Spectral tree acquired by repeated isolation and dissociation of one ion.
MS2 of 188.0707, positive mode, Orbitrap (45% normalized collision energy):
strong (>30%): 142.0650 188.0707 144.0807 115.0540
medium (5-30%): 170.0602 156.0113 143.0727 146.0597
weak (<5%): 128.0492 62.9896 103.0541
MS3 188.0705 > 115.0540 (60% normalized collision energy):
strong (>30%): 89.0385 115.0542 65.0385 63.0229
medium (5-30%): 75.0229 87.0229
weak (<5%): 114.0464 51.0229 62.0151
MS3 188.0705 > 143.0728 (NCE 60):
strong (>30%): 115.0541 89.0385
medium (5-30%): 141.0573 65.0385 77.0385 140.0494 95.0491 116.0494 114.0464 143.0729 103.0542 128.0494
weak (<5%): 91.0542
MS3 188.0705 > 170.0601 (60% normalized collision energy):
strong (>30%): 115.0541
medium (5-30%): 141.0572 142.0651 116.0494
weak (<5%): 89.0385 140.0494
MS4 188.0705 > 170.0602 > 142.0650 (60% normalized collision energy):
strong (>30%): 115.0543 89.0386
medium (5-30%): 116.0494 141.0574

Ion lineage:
C11H10NO2+ -(CHO2)-> C10H9N+
C11H10NO2+ -(H2O)-> C11H8NO+ -(CO)-> C10H8N+
Which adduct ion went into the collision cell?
[M+H]+
Give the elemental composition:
C11H9NO2
Inferred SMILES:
Cc1nc2ccccc2cc1C(=O)O
